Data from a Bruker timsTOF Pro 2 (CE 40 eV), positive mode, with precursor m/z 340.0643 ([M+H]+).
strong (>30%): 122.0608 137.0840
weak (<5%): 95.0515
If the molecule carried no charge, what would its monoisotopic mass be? 339.0577
Which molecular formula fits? C15H14FNO5S
Give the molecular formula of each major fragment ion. 137.0840 C8H11NO+
Structural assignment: c1c(O)cccc1N(CC)S(=O)(=O)c1cc(F)cc(C(=O)O)c1
